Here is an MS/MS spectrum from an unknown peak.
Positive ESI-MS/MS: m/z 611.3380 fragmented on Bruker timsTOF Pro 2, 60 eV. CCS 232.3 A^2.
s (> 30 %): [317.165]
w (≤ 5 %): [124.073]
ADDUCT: [2M+Na]+
FORMULA: C16H23FN2O2
GROUPS: alcohol; urea; benzene ring; piperidine; aryl fluoride
SMILES: Cc1cc(C(C)NC(=O)N2CCCC(O)C2)cc(C)c1F
